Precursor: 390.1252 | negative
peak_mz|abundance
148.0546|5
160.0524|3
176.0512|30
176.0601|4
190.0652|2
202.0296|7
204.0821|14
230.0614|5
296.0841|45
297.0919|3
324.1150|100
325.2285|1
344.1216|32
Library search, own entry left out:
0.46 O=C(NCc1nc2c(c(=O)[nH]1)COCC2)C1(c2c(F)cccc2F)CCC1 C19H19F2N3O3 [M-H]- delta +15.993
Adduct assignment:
[M+HCOO]-
Give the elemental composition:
C18H17F2N3O2
What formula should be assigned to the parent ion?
C19H18F2N3O4-
Peak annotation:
344.1216 C18H16F2N3O2-; 324.1150 C18H15FN3O2-; 296.0841 C16H11FN3O2-; 176.0512 C10H7FNO-
Structural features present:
amide, benzene ring, pyridine, aryl fluoride
SMILES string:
O=C(CNC(=O)C1(c2ccc(F)cc2F)CCC1)Nc1cccnc1
Instrument:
Bruker timsTOF Pro 2
CE:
20/40 eV combined
CCS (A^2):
186.2
